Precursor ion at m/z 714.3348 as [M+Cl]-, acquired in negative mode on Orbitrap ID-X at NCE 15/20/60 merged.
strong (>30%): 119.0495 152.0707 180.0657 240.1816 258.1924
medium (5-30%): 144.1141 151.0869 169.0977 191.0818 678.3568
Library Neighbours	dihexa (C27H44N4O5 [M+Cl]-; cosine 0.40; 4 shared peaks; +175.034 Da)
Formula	C30H49N9O9
Fragments	678.3568 C30H48N9O9-; 258.1924 C11H24N5O2-; 144.1141 C6H14N3O-; 119.0495 C8H7O-
Class	Carboxylic acids and derivatives / Amino acids, peptides, and analogues
Groups	carboxylic acid; amide; phenol; primary amine; guanidine; benzene ring
Smiles	CC(C)C(NC(=O)C(CC(=O)O)NC(=O)C(CCCCN)NC(=O)C(N)CCCN=C(N)N)C(=O)NC(Cc1ccc(O)cc1)C(=O)O
Name	Thymopentin
